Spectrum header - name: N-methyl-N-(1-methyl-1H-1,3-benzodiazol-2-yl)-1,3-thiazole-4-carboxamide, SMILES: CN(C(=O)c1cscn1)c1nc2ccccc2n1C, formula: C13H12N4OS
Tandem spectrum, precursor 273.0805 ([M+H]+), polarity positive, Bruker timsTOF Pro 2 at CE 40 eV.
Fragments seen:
83.9915 90
98.0069 193
111.9862 502
125.0177 999
147.0799 22
160.0875 21
162.1039 111
